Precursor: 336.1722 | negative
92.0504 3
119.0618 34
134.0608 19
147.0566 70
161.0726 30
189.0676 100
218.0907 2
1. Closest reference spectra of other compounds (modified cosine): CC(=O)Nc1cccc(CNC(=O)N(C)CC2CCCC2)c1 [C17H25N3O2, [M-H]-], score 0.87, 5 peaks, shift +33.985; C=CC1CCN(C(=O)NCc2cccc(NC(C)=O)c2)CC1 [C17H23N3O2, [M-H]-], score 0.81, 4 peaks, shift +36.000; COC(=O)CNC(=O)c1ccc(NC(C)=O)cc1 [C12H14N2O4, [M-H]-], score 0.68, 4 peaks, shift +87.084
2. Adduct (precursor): [M-H]-
3. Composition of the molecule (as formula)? C20H23N3O2
4. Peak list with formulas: 189.0676 C10H9N2O2-, 161.0726 C9H9N2O-, 147.0566 C8H7N2O-, 134.0608 C8H8NO-, 119.0618 C7H7N2-, 92.0504 C6H6N-
5. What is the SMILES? CC(=O)Nc1cccc(CNC(=O)N2CC(C)C2c2ccccc2)c1
6. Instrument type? Bruker timsTOF Pro 2
7. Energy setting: 40 eV
8. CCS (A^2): 181.9
